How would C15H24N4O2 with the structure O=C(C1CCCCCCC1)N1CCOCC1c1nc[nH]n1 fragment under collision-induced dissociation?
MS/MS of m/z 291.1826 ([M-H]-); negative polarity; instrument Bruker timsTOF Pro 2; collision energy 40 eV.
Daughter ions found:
153.0776:100[C6H9N4O-] 110.0358:72[C4H4N3O-] 82.0414:46[C3H4N3-] 108.0202:13[C4H2N3O-] 180.1388:7[C11H18NO-] 123.0672:7[C5H7N4-] 109.0279:5[C6H5O2-] 291.1831:3[C15H23N4O2-]
Collision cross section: 170.7
